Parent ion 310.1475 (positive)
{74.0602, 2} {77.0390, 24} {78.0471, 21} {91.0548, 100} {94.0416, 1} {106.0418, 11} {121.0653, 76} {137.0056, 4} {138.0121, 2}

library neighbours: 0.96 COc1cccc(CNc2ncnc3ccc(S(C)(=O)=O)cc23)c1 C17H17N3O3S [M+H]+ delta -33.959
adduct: [M+H]+
neutral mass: 309.1399
formula: C16H23NO3S
diagnostic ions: 91.0548 = benzyl/tropylium; 77.0390 = phenyl
rdbe: 6
smiles: COc1cccc(CS(=O)C(C)C(=O)NC2CCCC2)c1
instrument: Bruker timsTOF Pro 2
collision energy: 60 eV
ccs: 169.4
